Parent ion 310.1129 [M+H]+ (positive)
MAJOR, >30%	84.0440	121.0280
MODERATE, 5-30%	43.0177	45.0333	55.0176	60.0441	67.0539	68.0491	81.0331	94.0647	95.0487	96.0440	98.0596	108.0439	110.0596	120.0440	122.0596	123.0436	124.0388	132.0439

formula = C11H19NO9
fragments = 84.0440 C4H6NO+, 68.0491 C4H6N+, 60.0441 C2H6NO+
np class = Carbohydrates / Aminosugars and aminoglycosides / Aminosugars
groups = carboxylic acid, amide, alcohol
smiles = OC1CC(O)(C(=O)O)OC(C(O)C(O)CO)C1NC(C)=O
name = N-acetylneuraminic acid
reported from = Homo sapiens
instrument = Orbitrap ID-X
collision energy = NCE 60
